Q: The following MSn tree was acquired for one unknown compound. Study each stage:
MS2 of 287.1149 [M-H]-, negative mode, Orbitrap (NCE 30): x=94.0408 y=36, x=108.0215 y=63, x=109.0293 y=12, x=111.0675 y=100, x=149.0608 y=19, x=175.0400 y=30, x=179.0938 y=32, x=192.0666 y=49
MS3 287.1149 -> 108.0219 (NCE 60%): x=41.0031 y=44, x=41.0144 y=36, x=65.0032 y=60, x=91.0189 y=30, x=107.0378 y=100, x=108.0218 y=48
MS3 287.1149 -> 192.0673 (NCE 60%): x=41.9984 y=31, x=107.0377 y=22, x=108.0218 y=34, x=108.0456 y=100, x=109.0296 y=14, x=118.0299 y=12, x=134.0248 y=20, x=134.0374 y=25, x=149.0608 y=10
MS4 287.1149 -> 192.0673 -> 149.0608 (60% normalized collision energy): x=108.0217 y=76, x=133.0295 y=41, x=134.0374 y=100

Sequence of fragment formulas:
C14H15N4O3- -(C8H11N4O)-> C6H4O2-
C14H15N4O3- -(C4H5N3)-> C10H10NO3- -(CHNO)-> C9H9O2-
Question: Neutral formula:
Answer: C14H16N4O3
Question: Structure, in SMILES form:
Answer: C(C)(NC(=O)C1Oc2ccccc2OC1C)c1ncn[nH]1
